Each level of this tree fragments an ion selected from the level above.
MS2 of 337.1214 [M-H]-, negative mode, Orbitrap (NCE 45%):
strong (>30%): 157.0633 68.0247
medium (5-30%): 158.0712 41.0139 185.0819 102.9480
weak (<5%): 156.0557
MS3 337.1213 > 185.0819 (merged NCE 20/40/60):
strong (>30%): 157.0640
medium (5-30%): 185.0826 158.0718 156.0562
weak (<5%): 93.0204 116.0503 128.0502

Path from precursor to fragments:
C19H18ClN4- -(C9H9Cl)-> C10H9N4-
{"formula": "C19H19ClN4", "smiles": "Clc1cccc(C2(CNC(c3ccccc3)c3ncn[nH]3)CC2)c1"}
